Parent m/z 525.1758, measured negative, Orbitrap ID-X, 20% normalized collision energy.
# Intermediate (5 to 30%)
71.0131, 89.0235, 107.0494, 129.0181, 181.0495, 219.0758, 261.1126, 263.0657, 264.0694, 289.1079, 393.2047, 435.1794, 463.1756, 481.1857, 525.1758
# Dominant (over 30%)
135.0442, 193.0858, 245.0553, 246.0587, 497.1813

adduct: [M-H]-
neutral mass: 526.1839
formula: C28H30O10
smiles: CC12CC3OC(=O)C1COC14OC5(C2C1=O)C(O)(CCC1C4CC2OC24CC=CC(=O)C14C)C(=O)OC35C
name: Physalin F
main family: Solanaceae
